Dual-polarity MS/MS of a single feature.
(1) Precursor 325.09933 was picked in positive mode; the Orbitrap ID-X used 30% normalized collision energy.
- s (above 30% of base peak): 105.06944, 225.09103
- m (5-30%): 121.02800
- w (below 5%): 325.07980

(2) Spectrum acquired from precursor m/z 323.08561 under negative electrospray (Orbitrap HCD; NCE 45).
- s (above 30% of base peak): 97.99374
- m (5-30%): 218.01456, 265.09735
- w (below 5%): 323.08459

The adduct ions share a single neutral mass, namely 324.0921 from 325.09933 as [M+H]+, 324.0929 from 323.08561 as [M-H]-.
Question: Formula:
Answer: C18H16N2O2S
Question: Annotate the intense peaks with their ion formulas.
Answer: from the [M-H]- precursor, 218.01456 C10H6N2O2S-; 97.99374 C3H2N2S-
Question: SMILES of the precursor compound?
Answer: O=C(Nc1nccs1)c1ccc(OCCc2ccccc2)cc1
